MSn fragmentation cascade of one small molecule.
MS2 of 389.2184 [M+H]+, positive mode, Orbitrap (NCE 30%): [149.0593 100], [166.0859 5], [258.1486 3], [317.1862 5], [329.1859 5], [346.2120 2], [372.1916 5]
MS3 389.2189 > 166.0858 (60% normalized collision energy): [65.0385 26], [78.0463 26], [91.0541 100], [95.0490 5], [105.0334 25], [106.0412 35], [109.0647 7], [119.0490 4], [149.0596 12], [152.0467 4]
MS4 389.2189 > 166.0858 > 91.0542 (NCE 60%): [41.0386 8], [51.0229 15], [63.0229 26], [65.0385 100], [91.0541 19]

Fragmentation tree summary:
C20H29N4O4+ -(C11H17N3O2)-> C9H12NO2+ -(C2H5NO2)-> C7H7+
formula: C20H28N4O4
smiles: C1CCC2N(C(=O)c3ccc(C)cc3OC)CCC12NC(=O)CCNC(N)=O
name: 3-(carbamoylamino)-N-[1-(2-methoxy-4-methylbenzoyl)-octahydrocyclopenta[b]pyrrol-3a-yl]propanamide
